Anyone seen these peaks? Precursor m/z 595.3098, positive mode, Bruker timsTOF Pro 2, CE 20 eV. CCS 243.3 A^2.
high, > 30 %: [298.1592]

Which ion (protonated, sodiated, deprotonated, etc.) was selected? [2M+H]+
Calc. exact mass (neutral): 297.1511
Assigned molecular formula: C14H23N3O2S
